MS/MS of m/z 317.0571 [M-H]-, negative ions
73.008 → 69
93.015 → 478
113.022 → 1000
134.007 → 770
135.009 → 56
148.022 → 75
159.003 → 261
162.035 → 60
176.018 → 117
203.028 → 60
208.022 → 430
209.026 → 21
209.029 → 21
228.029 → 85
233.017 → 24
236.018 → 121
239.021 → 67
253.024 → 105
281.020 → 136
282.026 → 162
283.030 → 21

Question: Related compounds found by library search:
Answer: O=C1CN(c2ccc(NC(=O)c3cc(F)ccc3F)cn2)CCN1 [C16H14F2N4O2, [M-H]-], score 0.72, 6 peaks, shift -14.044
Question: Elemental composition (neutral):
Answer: C16H12F2N2OS
Question: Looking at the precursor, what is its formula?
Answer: C16H11F2N2OS-
Question: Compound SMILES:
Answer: CC(NC(=O)c1ccc2ncsc2c1)c1cccc(F)c1F
Question: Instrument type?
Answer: Bruker timsTOF Pro 2
Question: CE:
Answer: 40 eV
Question: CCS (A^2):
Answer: 173.3
